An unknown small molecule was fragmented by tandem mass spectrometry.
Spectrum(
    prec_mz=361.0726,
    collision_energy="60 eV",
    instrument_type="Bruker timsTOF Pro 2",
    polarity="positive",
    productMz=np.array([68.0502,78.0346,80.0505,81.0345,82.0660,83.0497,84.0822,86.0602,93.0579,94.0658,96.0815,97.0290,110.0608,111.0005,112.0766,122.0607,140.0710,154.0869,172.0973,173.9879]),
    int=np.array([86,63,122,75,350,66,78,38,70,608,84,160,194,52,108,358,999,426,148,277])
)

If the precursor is [M+H]+, then M = 361.0726 - 1.0073 = 360.0653 Da.
Candidates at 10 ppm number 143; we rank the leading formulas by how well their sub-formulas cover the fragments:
C11H13FN6O5S +0.3 ppm, 100%
C15H13F4N2O2P +0.7 ppm, 100%
C8H18Cl2N8O2S +0.8 ppm, 100%
C15H18Cl2N2O4 +2.7 ppm, 100%
Coverage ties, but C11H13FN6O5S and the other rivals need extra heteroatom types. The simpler C15H18Cl2N2O4 is right (+2.7 ppm; RDBE 7).
Which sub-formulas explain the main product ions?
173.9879 C7H6Cl2N+, loss of C8H13NO4
154.0869 C8H12NO2+, loss of C7H7Cl2NO2
140.0710 C7H10NO2+, loss of C8H9Cl2NO2
122.0607 C7H8NO+, loss of C8H11Cl2NO3
110.0608 C6H8NO+, loss of C9H11Cl2NO3
94.0658 C6H8N+, loss of C9H11Cl2NO4
82.0660 C5H8N+, loss of C10H11Cl2NO4
Matched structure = methyl 1-{[(2,5-dichlorophenyl)carbamoyl]methyl}-5-hydroxypiperidine-3-carboxylate, C15H18Cl2N2O4, C1C(O)CC(C(=O)OC)CN1CC(=O)Nc1cc(Cl)ccc1Cl
